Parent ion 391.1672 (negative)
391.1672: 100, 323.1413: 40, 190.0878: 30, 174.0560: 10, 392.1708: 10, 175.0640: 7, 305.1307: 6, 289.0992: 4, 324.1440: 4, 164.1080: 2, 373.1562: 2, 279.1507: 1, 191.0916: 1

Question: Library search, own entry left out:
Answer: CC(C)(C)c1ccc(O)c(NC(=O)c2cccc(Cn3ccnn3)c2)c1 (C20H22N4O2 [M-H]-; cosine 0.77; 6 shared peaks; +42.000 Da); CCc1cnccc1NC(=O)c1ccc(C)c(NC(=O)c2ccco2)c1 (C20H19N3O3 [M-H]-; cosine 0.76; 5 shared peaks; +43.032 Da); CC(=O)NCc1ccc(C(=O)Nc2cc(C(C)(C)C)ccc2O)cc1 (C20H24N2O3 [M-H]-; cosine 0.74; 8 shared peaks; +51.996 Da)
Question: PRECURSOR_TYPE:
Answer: [M-H]-
Question: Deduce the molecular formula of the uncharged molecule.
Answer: C23H24N2O4
Question: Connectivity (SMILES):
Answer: Cc1ccc(C(=O)Nc2cc(C(C)(C)C)ccc2O)cc1NC(=O)c1ccco1
Question: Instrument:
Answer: Bruker timsTOF Pro 2
Question: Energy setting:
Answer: stepped 20/40/60 eV
Question: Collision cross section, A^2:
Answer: 206.3
